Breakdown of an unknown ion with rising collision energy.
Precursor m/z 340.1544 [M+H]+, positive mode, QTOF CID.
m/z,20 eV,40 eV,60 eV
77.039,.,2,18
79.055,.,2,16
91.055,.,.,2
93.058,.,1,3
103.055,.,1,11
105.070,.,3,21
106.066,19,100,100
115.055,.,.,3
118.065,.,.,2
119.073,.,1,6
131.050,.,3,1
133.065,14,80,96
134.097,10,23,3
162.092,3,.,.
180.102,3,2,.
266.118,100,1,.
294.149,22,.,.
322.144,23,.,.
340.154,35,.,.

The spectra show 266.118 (C17H16NO2+) as the strongest signal at low energy, with 106.066 (C7H8N+) taking its place at high energy.
1. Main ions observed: 322.144 C20H20NO3+, 294.149 C19H20NO2+, 266.118 C17H16NO2+, 134.097 C9H12N+, 133.065 C9H9O+, 106.066 C7H8N+, 105.070 C8H9+, 103.055 C8H7+
2. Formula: C20H21NO4
3. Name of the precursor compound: 3-{4-[2-(2,3-dihydro-1-benzofuran-5-yl)acetamido]phenyl}-2-methylpropanoic acid
4. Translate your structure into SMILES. CC(Cc1ccc(NC(=O)Cc2ccc3c(c2)CCO3)cc1)C(=O)O
